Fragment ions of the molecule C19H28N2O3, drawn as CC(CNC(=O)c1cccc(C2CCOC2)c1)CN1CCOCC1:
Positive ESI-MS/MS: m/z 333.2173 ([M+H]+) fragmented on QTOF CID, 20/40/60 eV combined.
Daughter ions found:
(91.0550 84)  (119.0500 126)  (128.0628 22)  (147.0812 43)  (175.0763 999)  (246.1494 538)  (333.2177 973)
